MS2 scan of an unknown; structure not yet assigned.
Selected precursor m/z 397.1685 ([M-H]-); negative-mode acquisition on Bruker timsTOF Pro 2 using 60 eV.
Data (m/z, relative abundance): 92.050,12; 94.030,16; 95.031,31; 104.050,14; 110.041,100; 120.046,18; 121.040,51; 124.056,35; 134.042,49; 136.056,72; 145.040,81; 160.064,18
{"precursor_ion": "C21H22FN4O3-", "fragments": "145.040 C8H5N2O-; 136.056 C8H7FN-; 134.042 C8H5FN-; 121.040 C6H5N2O-; 110.041 C6H5FN-", "formula": "C21H23FN4O3", "smiles": "O=C(O)c1ccc(C(=O)NC2(CN3CCN(c4ccc(F)cc4)CC3)CC2)nc1"}
